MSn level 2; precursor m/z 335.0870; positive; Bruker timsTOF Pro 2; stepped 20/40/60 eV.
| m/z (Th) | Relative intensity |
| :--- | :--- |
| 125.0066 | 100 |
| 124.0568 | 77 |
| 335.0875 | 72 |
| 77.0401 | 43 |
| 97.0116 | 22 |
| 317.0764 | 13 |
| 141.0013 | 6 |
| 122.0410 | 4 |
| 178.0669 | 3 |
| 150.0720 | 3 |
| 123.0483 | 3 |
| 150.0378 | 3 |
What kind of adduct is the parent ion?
[M+H]+
Identify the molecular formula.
C16H15FN2O3S
Identify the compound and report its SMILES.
O=C1C(NS(=O)(=O)c2ccccc2)CCN1c1ccccc1F
What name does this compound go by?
N-[1-(2-fluorophenyl)-2-oxopyrrolidin-3-yl]benzenesulfonamide
